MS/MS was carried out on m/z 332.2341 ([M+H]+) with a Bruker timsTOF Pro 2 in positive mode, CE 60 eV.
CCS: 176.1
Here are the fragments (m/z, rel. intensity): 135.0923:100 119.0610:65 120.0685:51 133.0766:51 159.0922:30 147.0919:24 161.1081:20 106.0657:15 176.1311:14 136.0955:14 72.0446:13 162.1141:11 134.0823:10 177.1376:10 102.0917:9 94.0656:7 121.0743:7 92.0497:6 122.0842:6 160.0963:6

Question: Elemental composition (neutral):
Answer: C19H29N3O2
Question: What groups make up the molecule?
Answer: amide; aniline nitrogen; benzene ring
Question: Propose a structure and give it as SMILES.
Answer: CC1CCN(C)c2ccccc2N1C(=O)CCNC(=O)C(C)(C)C
